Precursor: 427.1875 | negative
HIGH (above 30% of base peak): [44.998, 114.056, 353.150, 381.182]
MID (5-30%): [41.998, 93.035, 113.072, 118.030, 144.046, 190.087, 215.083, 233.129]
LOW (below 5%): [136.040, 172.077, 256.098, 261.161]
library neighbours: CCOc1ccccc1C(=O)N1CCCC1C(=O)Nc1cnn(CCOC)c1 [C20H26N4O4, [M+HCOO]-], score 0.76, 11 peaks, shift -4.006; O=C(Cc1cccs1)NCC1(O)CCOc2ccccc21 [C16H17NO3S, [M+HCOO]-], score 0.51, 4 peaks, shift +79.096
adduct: [M+HCOO]-
candidate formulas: C22H26N2O4 (+0.1 ppm), C16H32Cl2N4O2 (-2.4 ppm), C16H27N6O3P (+2.8 ppm), C15H28F6N2S (+4.1 ppm); 35 CHNOPSFCl formulas within 5 ppm
formula: C22H26N2O4
fragments: 381.182 C22H25N2O4-; 353.150 C20H21N2O4-; 233.129 C13H17N2O2-; 215.083 C12H11N2O2-; 190.087 C11H12NO2-; 144.046 C9H6NO-; 118.030 C7H4NO-; 41.998 CNO-
smiles: CCOc1ccccc1C(=O)N1CCCC1C(=O)NCCc1ccc(O)cc1
instrument: Orbitrap ID-X, MSn scans merged into one pseudo-MS2
collision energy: stepped or merged NCE 15/20/40/60
